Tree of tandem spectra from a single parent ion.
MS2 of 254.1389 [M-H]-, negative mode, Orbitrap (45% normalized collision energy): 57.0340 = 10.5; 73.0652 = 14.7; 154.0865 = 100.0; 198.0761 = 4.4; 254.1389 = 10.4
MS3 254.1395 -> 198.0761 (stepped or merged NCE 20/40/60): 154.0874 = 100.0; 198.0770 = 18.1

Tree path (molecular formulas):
C13H20NO4- -(C4H8)-> C9H12NO4-
- Give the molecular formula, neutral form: C13H21NO4
- What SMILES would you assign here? CC(C)(C)OC(=O)N1CC2CCC(C1)C2C(=O)O
